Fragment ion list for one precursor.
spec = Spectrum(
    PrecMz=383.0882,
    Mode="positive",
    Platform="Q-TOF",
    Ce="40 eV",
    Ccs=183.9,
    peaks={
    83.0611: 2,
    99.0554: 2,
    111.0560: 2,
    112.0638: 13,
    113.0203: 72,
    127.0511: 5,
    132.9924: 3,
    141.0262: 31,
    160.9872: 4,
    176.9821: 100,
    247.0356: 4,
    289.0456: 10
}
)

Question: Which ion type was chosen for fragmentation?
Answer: [M+H]+
Question: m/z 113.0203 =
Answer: C6H3F2+
Question: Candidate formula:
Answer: C17H16F2N2O4S
Question: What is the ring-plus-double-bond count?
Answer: 10
Question: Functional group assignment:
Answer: sulfonamide; carbamate; benzene ring; piperazine; aryl fluoride
Question: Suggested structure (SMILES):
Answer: N1(C(=O)Oc2ccccc2)CCN(S(=O)(=O)c2ccc(F)c(F)c2)CC1
